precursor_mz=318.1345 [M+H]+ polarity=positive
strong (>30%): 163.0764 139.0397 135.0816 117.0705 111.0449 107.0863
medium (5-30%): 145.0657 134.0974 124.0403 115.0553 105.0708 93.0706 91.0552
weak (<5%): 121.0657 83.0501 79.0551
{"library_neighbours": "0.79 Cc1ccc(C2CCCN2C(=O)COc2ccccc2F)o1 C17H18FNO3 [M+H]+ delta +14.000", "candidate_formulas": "C17H19NO5 (+2.8 ppm), C15H21F2NO2S (+3.5 ppm), C9H24ClN5O3S (-5.1 ppm), C12H20ClN5O3 (+5.5 ppm), C10H19F4N5S (-7.9 ppm); 40 CHNOPSFCl formulas within 10 ppm", "formula": "C17H19NO5", "fragments": "139.0397 C7H7O3+; 111.0449 C6H7O2+; 107.0863 C8H11+", "groups": "carboxylic acid; amide; methoxy; benzene ring; furan", "smiles": "COCc1ccc(C(=O)NC(C(=O)O)c2cccc(C)c2C)o1", "instrument": "Bruker timsTOF Pro 2", "collision_energy": "40 eV", "ccs": "258.5"}
